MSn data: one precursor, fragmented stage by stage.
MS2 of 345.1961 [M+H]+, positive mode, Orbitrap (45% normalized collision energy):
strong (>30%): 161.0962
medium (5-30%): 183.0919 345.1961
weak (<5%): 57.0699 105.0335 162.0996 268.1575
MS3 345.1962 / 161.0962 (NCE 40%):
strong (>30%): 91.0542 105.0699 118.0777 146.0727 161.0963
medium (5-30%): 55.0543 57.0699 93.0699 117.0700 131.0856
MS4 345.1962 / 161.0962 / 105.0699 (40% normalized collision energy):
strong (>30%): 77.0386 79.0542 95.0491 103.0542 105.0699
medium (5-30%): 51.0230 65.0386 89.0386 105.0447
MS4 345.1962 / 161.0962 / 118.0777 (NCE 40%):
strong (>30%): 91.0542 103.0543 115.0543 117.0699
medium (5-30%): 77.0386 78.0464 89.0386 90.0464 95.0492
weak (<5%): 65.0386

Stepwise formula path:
C23H25N2O+, minus C12H12N2 gives C11H13O+, minus C3H4O gives C8H9+
C23H25N2O+, minus C12H12N2 gives C11H13O+, minus C2H3O gives C9H10+
Empirical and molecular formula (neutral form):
C23H24N2O
Structure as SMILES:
c1cc(Nc2ccccc2)ccc1NC(=O)c1ccc(C(C)(C)C)cc1
